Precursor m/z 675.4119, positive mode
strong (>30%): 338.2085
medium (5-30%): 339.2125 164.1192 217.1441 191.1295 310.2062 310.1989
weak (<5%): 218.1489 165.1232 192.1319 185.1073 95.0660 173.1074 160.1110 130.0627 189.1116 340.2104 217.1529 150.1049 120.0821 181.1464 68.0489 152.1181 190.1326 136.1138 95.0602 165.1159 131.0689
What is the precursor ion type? [2M+H]+
Formula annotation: C18H23N7
Assign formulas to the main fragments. 338.2085 C18H24N7+, 217.1441 C12H17N4+, 164.1192 C9H14N3+
Please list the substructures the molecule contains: secondary amine, benzene ring
Report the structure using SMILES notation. C1CC(NCc2cn(-c3ccccc3)nn2)Cn2nc(C(C)C)nc21
Which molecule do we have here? N-[(1-phenyl-1H-1,2,3-triazol-4-yl)methyl]-2-(propan-2-yl)-5H,6H,7H,8H-[1,2,4]triazolo[1,5-a]pyridin-6-amine
MS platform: Bruker timsTOF Pro 2
Energy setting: stepped 20/40/60 eV
CCS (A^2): 250.6
